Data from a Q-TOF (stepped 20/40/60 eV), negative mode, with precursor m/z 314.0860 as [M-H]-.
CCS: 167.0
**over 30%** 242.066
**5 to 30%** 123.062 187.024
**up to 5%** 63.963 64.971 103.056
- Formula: C14H18FNO4S
- 2D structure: C1CC1N(CCC(=O)O)S(=O)(=O)c1c(C)cc(F)cc1C
